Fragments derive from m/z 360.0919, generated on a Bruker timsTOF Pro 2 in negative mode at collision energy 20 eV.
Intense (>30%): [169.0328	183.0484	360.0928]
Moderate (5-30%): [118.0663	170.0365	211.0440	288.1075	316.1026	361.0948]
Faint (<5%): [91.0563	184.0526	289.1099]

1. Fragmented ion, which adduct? [M-H]-
2. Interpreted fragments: 316.1026 C17H18NO3S-, 288.1075 C16H18NO2S-, 211.0440 C10H11O3S-, 169.0328 C8H9O2S-, 118.0663 C8H8N-
3. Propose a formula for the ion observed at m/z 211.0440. C10H11O3S-
4. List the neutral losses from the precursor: CO2 (carbon dioxide) to 316.1026
5. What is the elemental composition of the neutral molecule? C18H19NO5S
6. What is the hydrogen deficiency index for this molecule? 10
7. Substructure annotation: carboxylic acid; amide; benzene ring
8. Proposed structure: c1(CN(CC(=O)O)C(=O)c2ccc(S(=O)(=O)CC)cc2)ccccc1
